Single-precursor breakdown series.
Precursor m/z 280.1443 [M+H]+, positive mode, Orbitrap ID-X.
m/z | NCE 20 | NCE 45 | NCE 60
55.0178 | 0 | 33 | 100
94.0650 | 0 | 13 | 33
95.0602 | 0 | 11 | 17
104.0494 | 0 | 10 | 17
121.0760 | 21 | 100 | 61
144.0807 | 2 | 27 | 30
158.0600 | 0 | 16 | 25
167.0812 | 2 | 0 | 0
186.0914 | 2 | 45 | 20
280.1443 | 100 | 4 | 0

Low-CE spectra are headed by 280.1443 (C17H18N3O+); high-CE spectra are headed by 55.0178 (C3H3O+).
{"fragments": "186.0914 C12H12NO+; 158.0600 C10H8NO+; 144.0807 C10H10N+; 121.0760 C7H9N2+; 104.0494 C7H6N+; 95.0602 C5H7N2+; 94.0650 C6H8N+; 55.0178 C3H3O+", "formula": "C17H17N3O", "class": "N-alkylindoles", "name": "Ramosetron", "smiles": "c12ccccc1n(C)cc2C(=O)C1CCc2nc[nH]c2C1"}
